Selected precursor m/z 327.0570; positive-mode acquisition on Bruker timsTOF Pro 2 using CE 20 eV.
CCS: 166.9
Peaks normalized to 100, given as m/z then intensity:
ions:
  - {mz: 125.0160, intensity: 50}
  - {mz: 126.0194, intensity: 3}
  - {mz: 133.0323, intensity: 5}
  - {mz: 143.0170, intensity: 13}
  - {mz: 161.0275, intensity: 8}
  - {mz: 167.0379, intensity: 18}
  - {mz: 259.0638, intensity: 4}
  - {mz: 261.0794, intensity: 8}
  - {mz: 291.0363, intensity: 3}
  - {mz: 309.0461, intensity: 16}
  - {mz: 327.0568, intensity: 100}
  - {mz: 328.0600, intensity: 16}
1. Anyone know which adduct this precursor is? [M+H]+
2. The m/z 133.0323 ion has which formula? C5H9O2S+
3. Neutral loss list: H2O (water) to 309.0461
4. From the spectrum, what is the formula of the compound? C14H15ClN2O3S
5. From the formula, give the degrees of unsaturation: 8
6. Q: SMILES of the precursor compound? n1oc(C2CCCS(=O)(=O)C2)nc1Cc1ccccc1Cl
